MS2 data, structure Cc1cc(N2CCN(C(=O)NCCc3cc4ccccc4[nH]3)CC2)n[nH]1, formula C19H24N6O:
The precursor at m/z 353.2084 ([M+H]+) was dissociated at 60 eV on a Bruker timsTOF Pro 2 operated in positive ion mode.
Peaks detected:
mz	norm. int.
91.0534	11
115.0537	10
117.0703	24
122.0713	9
124.0873	100
127.0547	18
143.0728	31
144.0806	95
